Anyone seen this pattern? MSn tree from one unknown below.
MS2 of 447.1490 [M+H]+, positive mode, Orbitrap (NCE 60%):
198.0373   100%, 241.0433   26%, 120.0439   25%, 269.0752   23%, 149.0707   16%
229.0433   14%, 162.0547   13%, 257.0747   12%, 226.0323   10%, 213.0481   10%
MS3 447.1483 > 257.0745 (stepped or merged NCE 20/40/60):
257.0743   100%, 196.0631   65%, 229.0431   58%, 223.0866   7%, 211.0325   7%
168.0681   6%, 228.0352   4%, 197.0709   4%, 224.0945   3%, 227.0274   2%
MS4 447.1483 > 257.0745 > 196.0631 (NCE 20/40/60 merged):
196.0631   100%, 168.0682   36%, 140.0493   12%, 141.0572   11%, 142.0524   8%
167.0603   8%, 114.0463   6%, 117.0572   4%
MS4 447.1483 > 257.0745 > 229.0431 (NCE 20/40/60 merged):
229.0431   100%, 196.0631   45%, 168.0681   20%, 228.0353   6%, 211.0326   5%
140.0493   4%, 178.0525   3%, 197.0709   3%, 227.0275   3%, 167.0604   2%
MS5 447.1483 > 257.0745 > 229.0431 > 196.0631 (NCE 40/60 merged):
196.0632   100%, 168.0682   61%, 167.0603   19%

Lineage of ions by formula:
C24H23N4O3S+ -(C10H10N2O2)-> C14H13N2OS+ -(C2H4)-> C12H9N2OS+ -(HS)-> C12H8N2O+
Question: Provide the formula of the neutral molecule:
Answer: C24H22N4O3S
Question: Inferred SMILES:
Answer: CCN1C(=O)c2cccnc2Sc2cc(CNC(=O)c3ccc(NC(C)=O)cc3)ccc21
Question: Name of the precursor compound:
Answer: 4-ACETAMIDO-N-[(6-ETHYL-5-OXO-5,6-DIHYDROPYRIDO[2,3-B][1,5]BENZOTHIAZEPIN-9-YL)METHYL]BENZAMIDE
